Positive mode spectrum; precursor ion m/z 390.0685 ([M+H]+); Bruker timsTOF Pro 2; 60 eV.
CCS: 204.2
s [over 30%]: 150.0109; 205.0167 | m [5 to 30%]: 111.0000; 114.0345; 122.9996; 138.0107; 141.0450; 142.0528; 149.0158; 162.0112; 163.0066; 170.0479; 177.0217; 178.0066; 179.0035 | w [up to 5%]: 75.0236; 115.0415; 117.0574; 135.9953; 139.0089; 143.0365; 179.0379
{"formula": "C18H16ClN3O3S", "smiles": "c1(C(=O)Nc2cccc(S(=O)(=O)CC)c2)cnn(-c2cccc(Cl)c2)c1"}
